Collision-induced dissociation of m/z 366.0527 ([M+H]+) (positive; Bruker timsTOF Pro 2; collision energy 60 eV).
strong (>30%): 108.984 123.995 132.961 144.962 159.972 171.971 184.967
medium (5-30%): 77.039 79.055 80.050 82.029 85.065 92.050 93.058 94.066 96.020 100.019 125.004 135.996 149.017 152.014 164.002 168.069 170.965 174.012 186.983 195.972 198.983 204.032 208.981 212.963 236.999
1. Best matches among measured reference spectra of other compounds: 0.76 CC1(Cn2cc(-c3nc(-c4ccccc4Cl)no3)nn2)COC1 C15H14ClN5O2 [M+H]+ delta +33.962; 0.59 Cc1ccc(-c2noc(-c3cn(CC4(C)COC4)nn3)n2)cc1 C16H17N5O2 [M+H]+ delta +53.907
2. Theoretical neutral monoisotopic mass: 365.0446
3. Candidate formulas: C15H13Cl2N5O2 (+2.2 ppm), C9H20ClN3O6S2 (-7.6 ppm), C10H15F3NO8P (-9.1 ppm); 140 CHNOPSFCl formulas within 10 ppm
4. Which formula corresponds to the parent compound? C15H13Cl2N5O2
5. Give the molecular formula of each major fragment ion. 186.983 C7H5Cl2N2+; 184.967 C7H3Cl2N2+; 144.962 C6H3Cl2+; 108.984 C6H2Cl+; 77.039 C6H5+
6. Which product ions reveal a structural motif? 77.039 = phenyl
7. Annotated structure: CC1(Cn2cc(-c3nc(-c4c(Cl)cccc4Cl)no3)nn2)COC1
